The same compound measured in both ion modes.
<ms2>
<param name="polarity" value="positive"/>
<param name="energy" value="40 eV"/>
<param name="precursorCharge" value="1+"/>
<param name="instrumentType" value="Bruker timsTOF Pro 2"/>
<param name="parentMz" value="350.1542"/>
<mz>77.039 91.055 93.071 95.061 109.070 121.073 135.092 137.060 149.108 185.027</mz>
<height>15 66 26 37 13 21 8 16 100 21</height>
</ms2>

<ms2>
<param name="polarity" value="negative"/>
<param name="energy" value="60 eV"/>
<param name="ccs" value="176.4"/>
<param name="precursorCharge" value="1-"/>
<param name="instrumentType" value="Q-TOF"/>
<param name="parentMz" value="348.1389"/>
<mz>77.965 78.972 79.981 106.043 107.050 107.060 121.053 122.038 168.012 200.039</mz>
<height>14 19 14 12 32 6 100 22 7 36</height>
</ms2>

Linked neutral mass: 349.1469 from 350.1542 as [M+H]+; 349.1462 from 348.1389 as [M-H]-
What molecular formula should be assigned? C17H23N3O3S. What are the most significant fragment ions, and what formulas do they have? from the [M+H]+ precursor, 185.027 C8H9O3S+, 149.108 C9H13N2+, 95.061 C5H7N2+, 93.071 C7H9+, 91.055 C7H7+. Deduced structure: COc1ccc(C)cc1S(=O)(=O)N1CCCCC1c1cc(C)n[nH]1.
